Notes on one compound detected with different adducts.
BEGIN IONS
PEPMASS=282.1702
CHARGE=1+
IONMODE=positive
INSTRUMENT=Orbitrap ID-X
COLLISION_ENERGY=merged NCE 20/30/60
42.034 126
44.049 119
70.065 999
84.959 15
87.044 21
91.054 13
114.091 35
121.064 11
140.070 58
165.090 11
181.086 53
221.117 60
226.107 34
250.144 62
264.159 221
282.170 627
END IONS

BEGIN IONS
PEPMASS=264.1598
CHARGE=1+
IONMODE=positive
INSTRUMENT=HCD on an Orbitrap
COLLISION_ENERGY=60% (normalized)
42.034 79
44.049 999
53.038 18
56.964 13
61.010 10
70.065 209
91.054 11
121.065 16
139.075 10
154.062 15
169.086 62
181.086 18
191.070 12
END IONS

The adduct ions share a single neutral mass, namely 281.1629 from 282.1702 as [M+H]+; 281.1631 from 264.1598 as [M+H-H2O]+.
FORMULA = C15H23NO4
FRAGMENTS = from the [M+H-H2O]+ precursor, 169.086 C9H13O3+; 70.065 C4H8N+; 44.049 C2H6N+; 42.034 C2H4N+
SMILES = COc1cc(OC)c(C2CCN(C)CC2O)c(OC)c1
